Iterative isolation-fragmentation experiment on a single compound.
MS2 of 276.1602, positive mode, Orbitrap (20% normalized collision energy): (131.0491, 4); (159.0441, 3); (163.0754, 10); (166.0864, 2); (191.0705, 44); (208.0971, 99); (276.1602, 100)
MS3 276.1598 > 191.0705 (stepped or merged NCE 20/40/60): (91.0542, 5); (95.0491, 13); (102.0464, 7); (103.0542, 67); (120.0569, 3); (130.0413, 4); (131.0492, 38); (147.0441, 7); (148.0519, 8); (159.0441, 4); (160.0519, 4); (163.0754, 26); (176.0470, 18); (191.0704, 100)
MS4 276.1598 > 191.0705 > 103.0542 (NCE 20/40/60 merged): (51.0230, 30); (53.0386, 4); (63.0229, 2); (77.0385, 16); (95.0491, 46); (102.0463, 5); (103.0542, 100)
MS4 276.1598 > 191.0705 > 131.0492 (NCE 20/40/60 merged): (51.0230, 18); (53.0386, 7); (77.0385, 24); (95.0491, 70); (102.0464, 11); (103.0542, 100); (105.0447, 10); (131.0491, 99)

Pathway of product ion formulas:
C16H22NO3+ -(C5H11N)-> C11H11O3+ -(C3H4O3)-> C8H7+
C16H22NO3+ -(C5H11N)-> C11H11O3+ -(C2H4O2)-> C9H7O+
ADDUCT	[M+H]+
FORMULA	C16H21NO3
CLASS	Pyrrolidines / Phenylpyrrolidines
SMILES	COc1ccc(C2CNC(=O)C2)cc1OC1CCCC1
NAME	Rolipram
